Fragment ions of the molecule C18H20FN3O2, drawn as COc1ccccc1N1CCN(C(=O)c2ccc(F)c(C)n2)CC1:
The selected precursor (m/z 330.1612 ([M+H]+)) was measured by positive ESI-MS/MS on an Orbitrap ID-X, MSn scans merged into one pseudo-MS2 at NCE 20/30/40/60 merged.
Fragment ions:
45.0335 (135), 57.0134 (140), 63.0228 (175, C5H3+), 65.0385 (248, C5H5+), 83.0290 (500), 90.0337 (88, C6H4N+), 110.0400 (194, C6H5FN+), 120.0443 (500, C7H6NO+), 128.0505 (906), 137.0509 (999, C7H6FN2+), 150.0912 (274, C9H12NO+), 156.0454 (179), 181.0771 (910, C9H10FN2O+), 207.0928 (955, C11H12FN2O+), 287.1192 (493, C16H16FN2O2+), 330.1608 (482, C18H21FN3O2+)
